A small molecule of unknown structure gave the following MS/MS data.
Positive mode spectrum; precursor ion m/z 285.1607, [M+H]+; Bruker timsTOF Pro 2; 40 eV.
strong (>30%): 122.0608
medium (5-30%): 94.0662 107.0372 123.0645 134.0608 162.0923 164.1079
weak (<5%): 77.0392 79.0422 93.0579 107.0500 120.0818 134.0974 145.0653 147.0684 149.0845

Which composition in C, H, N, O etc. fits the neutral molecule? C17H20N2O2
Unsaturation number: 9
List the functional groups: amide; benzene ring
Q: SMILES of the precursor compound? CCc1[nH]ccc1C(=O)N1CC(C)Oc2cc(C)ccc21
